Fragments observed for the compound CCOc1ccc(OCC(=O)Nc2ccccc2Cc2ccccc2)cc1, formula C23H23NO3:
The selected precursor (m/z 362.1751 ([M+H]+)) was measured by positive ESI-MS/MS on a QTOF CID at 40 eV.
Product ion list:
196.113|0.121 182.097|0.439 123.045|0.110
110.037|0.211 109.029|0.121 106.065|0.153
95.049|0.142 91.054|1.000
Collision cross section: 190.5
